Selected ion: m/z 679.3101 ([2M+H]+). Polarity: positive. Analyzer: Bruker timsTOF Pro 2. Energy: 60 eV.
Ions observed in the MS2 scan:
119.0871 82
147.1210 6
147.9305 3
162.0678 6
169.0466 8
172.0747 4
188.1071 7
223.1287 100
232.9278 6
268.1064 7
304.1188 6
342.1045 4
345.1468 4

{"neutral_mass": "339.1504", "precursor_ion": "C34H51N2O8S2+", "fragments": "188.1071 C12H14NO+, 172.0747 C11H10NO+, 162.0678 C10H10O2+, 119.0871 C9H11+", "formula": "C17H25NO4S", "rdbe": "6", "groups": "ester; sulfone; tertiary amine; benzene ring", "smiles": "CC(C)(C)c1ccc(COC(=O)CN2CCS(=O)(=O)CC2)cc1"}
